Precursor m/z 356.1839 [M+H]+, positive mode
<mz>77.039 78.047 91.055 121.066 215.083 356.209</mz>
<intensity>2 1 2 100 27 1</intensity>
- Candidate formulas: C15H26N5O3P (-2.0 ppm), C17H21N7O2 (+2.7 ppm), C10H26FN9S2 (+8.3 ppm); 45 CHNOPSFCl formulas within 10 ppm
- What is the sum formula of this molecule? C17H21N7O2
- Assigned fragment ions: 215.083 C12H11N2O2+; 121.066 C8H9O+
- Proposed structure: CCCC(NC(=O)c1cnn(Cc2ccc(OC)cc2)c1)c1nnn[nH]1
- Instrument: Bruker timsTOF Pro 2
- CE: 20/40/60 eV combined
- CCS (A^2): 193.2
